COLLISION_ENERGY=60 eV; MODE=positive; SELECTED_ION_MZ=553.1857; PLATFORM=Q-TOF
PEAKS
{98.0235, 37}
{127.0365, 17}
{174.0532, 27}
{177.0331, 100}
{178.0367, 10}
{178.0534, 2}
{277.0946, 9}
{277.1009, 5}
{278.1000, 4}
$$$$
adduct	[2M+H]+
formula	C12H12F4N2O
groups	urea; benzene ring; trifluoromethyl; aryl fluoride
smiles	C=CCNC(=O)NC(c1ccc(F)cc1)C(F)(F)F
